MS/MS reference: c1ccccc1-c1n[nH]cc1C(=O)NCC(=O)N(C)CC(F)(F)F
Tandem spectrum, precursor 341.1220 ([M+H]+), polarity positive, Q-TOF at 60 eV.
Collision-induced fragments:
[77.0386, 0.68] C6H5+
[89.0387, 0.17]
[95.0259, 0.02]
[104.0498, 0.20]
[114.0519, 0.02] C3H7F3N+
[115.0550, 0.22]
[116.0502, 0.64] C5H7FNO+
[128.0499, 0.14] C9H6N+
[130.0292, 0.13]
[142.0522, 0.05] C9H6N2+
[143.0615, 0.04]
[144.0449, 1.00]
[171.0560, 0.93]
